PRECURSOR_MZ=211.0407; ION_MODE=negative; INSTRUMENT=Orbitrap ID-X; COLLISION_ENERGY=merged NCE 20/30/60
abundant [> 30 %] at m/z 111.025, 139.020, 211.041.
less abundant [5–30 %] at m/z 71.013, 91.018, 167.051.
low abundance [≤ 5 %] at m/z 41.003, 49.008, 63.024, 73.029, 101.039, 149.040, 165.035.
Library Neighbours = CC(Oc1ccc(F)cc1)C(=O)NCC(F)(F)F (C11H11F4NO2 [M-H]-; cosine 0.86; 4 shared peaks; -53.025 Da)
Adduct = [M-H]-
Neutral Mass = 212.0485
Formula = C10H9FO4
Precursor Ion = C10H8FO4-
Neutral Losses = CO2 (carbon dioxide) to 167.051
Name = 6-Fluoro-4-hydroxy-3,4-dihydro-2H-1-benzopyran-2-carboxylic acid
Smiles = O=C(O)C1CC(O)c2cc(F)ccc2O1
